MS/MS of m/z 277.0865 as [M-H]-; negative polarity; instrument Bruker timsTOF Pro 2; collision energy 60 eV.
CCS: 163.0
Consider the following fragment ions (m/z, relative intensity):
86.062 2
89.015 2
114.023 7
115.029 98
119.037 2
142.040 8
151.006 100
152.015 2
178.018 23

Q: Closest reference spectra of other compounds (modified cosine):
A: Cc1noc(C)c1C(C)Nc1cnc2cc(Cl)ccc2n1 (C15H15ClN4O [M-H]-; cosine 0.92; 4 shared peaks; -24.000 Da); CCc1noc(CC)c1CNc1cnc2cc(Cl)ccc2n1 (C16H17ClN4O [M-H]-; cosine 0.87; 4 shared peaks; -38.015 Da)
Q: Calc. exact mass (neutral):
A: 278.0934
Q: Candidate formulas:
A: C5H17Cl2FN8 (+0.2 ppm), C13H15ClN4O (+1.2 ppm), C11H14N6OS (-4.3 ppm), C11H20ClN2O2P (-4.7 ppm); 33 CHNOPSFCl formulas within 10 ppm
Q: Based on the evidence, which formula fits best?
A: C13H15ClN4O
Q: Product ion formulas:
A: 178.018 C8H5ClN3-; 142.040 C8H4N3-
Q: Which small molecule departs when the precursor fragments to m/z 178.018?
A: C5H9NO
Q: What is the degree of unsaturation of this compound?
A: 8
Q: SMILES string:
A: Clc1ccc2nc(NCCC(=O)N(C)C)cnc2c1
